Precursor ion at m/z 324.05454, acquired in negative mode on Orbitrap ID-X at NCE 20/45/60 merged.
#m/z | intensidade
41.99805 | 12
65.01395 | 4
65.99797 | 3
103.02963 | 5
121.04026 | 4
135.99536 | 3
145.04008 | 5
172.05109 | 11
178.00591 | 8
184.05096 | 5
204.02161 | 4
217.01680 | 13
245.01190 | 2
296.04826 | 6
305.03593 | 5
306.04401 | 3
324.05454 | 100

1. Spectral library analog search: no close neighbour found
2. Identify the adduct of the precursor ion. [M-H]-
3. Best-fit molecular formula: C17H12ClN3O2
4. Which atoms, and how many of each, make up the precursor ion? C17H11ClN3O2-
5. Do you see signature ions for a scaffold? 41.99805 = cyanate
6. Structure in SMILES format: O=C(NN=Cc1ccc(-c2ccc(Cl)cc2)o1)c1cccnc1
